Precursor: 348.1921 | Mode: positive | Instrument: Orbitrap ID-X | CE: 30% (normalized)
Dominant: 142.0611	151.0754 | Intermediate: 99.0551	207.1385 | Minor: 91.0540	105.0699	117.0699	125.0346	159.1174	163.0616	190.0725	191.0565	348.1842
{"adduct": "[M+H]+", "formula": "C18H25N3O4", "smiles": "CCCCOc1ccc(C(C)NC(=O)c2cc(=O)[nH]n2C)cc1OC"}
